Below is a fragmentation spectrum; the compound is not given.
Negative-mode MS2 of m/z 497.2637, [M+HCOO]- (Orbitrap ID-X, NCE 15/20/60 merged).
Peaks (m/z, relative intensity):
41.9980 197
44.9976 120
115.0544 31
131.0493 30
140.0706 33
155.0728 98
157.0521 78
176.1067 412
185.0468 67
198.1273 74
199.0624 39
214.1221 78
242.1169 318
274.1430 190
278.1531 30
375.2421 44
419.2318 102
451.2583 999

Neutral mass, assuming [M+HCOO]-: 497.2637 - 44.9982 = 452.2655 Da.
Of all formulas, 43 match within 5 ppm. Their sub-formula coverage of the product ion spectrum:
C25H35F3N2O2 +1.0 ppm, 65%
C21H37N6O3P -2.2 ppm, 65%
C22H37ClN6O2 -2.6 ppm, 65%
C28H34F2N2O +3.5 ppm, 66%
C27H36N2O4 -4.4 ppm, 66%
Coverage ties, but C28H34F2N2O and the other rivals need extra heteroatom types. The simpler C27H36N2O4 is right (-4.4 ppm; RDBE 11).
Assign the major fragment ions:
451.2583 C27H35N2O4-, loss of formic acid from the adduct (CH2O2)
419.2318 C26H31N2O3-, loss of C2H6O3
274.1430 C16H20NO3-, loss of C12H17NO3
242.1169 C15H16NO2-, loss of C13H21NO4
214.1221 C14H16NO-, loss of C14H21NO5
198.1273 C14H16N-, loss of C14H21NO6
176.1067 C11H14NO-, loss of C17H23NO5
44.9976 CHO2-, loss of C27H36N2O4
41.9980 CNO-, loss of C27H37NO5; cyanate
All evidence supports C27H36N2O4 with the connectivity COC(=O)C(CC(C)C)NC(=O)C(Cc1ccccc1)NC(=O)c1ccc(C(C)(C)C)cc1.
